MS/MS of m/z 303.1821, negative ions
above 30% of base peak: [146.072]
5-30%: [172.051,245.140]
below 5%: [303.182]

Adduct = [M-H]-
Candidate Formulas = C16H32OS2 (-0.3 ppm), C11H25ClN8 (+1.0 ppm), C16H24N4O2 (-1.8 ppm); 7 CHNOPSFCl formulas within 5 ppm
Formula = C16H24N4O2
Fragments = 245.140 C13H17N4O-, 172.051 C9H6N3O-, 146.072 C8H8N3-
Groups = alcohol, urea, pyridine, imidazole
Smiles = N(C(=O)N(CCC)CC(C)(C)O)c1ccn2cc(C)nc2c1
Instrument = Orbitrap ID-X
Collision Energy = 30% (normalized)
